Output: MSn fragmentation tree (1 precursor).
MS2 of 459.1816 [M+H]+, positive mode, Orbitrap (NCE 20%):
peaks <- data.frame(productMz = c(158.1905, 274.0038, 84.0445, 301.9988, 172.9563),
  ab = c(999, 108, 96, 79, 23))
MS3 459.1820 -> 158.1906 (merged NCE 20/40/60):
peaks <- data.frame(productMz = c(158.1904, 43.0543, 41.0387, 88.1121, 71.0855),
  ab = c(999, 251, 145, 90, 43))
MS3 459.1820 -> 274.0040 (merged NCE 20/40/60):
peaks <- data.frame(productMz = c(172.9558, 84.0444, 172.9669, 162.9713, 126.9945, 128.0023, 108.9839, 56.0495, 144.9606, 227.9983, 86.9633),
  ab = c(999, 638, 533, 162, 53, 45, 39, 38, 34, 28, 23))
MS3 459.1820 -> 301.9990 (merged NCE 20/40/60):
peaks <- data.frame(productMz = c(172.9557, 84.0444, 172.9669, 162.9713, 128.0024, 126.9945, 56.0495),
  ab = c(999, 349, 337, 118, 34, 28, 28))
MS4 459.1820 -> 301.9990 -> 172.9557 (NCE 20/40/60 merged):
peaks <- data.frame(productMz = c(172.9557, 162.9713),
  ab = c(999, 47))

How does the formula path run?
C22H33Cl2N2O4+ -(C12H9Cl2NO4)-> C10H24N+
C22H33Cl2N2O4+ -(C11H23NO)-> C11H10Cl2NO3+
C22H33Cl2N2O4+ -(C10H23N)-> C12H10Cl2NO4+ -(C5H7NO3)-> C7H3Cl2O+
Question: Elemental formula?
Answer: C22H32Cl2N2O4
Question: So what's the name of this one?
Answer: Lorglumide
Question: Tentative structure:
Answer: C(C)CCCN(CCCCC)C(=O)C(CCC(=O)O)NC(=O)c1ccc(Cl)c(Cl)c1
